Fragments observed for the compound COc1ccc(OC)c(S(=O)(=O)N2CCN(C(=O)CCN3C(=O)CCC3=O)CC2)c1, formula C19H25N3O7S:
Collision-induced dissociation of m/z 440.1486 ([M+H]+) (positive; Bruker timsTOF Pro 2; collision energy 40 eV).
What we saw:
85.076,10 / 109.065,5 / 112.040,12 / 126.056,26 / 137.061,5 / 138.068,4 / 154.051,100 / 287.106,23
CCS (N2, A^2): 193.6
